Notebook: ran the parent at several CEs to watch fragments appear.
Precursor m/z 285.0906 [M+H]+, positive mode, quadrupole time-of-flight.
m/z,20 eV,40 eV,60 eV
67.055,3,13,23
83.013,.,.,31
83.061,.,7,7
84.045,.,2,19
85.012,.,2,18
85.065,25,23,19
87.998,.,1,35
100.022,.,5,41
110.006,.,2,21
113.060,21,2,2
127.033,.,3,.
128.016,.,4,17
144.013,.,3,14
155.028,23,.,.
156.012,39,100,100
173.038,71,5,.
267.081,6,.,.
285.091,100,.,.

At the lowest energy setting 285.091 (C12H17N2O4S+) is the base peak; at the highest, 156.012 (C6H6NO2S+) is.
{"fragments": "173.038 C6H9N2O2S+, 156.012 C6H6NO2S+, 155.028 C6H7N2OS+, 144.013 C5H6NO2S+, 128.016 C5H6NOS+, 113.060 C6H9O2+, 110.006 C5H4NS+, 100.022 C4H6NS+", "formula": "C12H16N2O4S", "smiles": "Cc1nc(CNC(=O)C2CCCOC2)sc1C(=O)O"}
